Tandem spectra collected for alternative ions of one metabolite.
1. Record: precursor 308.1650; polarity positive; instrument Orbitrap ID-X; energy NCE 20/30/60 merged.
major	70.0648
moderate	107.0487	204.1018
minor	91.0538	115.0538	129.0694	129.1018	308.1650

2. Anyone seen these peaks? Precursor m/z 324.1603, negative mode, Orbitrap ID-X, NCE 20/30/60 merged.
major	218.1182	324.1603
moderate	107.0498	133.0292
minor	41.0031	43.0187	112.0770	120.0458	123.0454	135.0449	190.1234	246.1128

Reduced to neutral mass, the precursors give 325.1683 from 308.1650 as [M+H-H2O]+; 325.1676 from 324.1603 as [M-H]-.
{"formula": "C20H23NO3", "fragments": "from the [M+H-H2O]+ precursor, 204.1018 C12H14NO2+, 107.0487 C7H7O+, 91.0538 C7H7+, 70.0648 C4H8N+", "smiles": "O=C(Cc1ccc(O)cc1)N1CCCC1CC(O)c1ccccc1"}
